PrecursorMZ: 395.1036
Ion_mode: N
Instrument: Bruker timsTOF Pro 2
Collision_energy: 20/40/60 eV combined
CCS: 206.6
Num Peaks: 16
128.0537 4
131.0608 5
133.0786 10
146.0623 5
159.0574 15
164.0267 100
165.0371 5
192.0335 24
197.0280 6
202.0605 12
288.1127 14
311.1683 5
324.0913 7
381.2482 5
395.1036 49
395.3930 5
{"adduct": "[M-H]-", "neutral_mass": "396.1102", "precursor_ion": "C19H16ClN6O2-", "formula": "C19H17ClN6O2", "rdbe": "14", "smiles": "Cc1c(C(=O)Nc2ccc3c(c2)N(C(N)=O)CC3)nnn1-c1ccccc1Cl"}
